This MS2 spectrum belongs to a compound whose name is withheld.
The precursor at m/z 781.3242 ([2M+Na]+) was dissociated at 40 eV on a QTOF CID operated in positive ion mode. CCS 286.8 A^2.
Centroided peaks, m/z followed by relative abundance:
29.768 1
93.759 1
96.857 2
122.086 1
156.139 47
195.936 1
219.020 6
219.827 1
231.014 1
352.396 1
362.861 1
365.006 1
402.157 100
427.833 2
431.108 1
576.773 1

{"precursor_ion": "C34H50N10NaO6S2+", "fragments": "156.139 C9H18NO+", "formula": "C17H25N5O3S", "groups": "sulfone, alcohol, tertiary amine, benzene ring, piperidine", "smiles": "CCC1(CO)CCCN(Cc2nnnn2-c2ccc(S(C)(=O)=O)cc2)C1", "name": "(3-ethyl-1-{[1-(4-methanesulfonylphenyl)-1H-1,2,3,4-tetrazol-5-yl]methyl}piperidin-3-yl)methanol"}
